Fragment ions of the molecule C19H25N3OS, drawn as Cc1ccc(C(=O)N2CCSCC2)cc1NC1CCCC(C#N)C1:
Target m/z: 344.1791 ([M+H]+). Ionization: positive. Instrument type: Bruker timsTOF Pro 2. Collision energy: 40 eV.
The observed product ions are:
106.0660 (200), 160.1133 (21), 186.1288 (34), 196.1129 (24), 198.1213 (24), 213.1396 (604), 241.1342 (999)
CCS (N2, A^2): 185.2
